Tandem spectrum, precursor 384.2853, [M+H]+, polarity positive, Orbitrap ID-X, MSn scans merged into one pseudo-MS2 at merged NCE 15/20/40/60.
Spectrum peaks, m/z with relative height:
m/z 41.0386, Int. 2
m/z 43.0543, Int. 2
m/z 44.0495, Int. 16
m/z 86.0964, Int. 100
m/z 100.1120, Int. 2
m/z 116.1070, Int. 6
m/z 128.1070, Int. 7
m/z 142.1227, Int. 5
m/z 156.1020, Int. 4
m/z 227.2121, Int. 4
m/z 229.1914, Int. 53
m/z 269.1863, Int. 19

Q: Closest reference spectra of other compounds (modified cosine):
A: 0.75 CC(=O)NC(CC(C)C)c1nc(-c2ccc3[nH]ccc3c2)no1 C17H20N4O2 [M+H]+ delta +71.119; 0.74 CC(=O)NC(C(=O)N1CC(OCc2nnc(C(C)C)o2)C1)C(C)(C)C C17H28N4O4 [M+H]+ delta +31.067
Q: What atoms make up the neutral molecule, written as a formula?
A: C20H37N3O4
Q: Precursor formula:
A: C20H38N3O4+
Q: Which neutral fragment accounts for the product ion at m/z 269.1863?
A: C6H13NO
Q: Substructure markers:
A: 86.0964 = leucine/isoleucine immonium
Q: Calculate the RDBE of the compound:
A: 4
Q: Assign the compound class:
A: Organic acids and derivatives > Carboxylic acids and derivatives > Amino acids, peptides, and analogues
Q: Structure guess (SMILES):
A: CCCCC(C=O)NC(=O)C(CC(C)C)NC(=O)C(CC(C)C)NC(C)=O
Q: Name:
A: Calpain inhibitor I
